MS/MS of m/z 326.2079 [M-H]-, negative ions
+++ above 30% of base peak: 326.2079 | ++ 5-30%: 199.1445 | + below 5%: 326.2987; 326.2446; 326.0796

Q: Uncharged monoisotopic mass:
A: 327.2158
Q: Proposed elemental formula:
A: C16H29N3O4
Q: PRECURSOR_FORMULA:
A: C16H28N3O4-
Q: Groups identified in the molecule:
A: carboxylic acid; amide; tertiary amine; piperazine; morpholine
Q: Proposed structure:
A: C1CN(C(=O)CN2CCOCC2)CCN1C(CC(C)C)C(=O)O
Q: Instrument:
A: Orbitrap ID-X
Q: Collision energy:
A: NCE 20%
